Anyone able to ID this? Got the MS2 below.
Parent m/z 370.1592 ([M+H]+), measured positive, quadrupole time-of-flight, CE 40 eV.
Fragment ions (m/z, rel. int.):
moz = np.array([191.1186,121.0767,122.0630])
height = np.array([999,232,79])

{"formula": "C20H23N3O2S", "name": "N-(4-{[2-(3,4-dihydro-2H-1,4-benzothiazin-4-yl)-2-oxoethyl]amino}phenyl)-2-methylpropanamide", "smiles": "c1cccc2c1N(C(=O)CNc1ccc(NC(=O)C(C)C)cc1)CCS2"}
